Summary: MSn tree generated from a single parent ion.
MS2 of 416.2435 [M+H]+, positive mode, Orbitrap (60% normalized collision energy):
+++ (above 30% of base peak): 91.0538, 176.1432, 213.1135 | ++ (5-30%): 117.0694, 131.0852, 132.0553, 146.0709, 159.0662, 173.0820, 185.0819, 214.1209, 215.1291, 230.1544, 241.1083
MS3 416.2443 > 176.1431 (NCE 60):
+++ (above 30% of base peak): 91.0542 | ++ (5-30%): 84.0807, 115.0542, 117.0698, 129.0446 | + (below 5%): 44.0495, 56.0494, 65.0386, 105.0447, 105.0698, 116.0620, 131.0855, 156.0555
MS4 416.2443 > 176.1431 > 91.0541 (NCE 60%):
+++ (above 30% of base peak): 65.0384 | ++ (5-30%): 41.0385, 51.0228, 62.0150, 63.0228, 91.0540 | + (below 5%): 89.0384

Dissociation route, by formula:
C25H30N5O+ -(C13H12N4O)-> C12H18N+ -(C5H11N)-> C7H7+
{"formula": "C25H29N5O", "name": "3-(4-BENZYLPIPERIDINE-1-CARBONYL)-1-{PYRIDO[2,3-B]PYRAZIN-7-YL}PIPERIDINE", "smiles": "O=C(C1CCCN(c2cnc3nccnc3c2)C1)N1CCC(Cc2ccccc2)CC1"}
